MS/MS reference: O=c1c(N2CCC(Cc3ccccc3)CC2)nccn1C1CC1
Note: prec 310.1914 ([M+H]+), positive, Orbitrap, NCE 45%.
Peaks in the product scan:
91.054  0.44
117.070  0.28
129.070  0.06
131.085  0.10
136.087  0.07
152.082  0.20
164.082  1.00
174.128  0.06
254.165  0.18
282.197  0.50
308.176  0.09
310.191  0.94
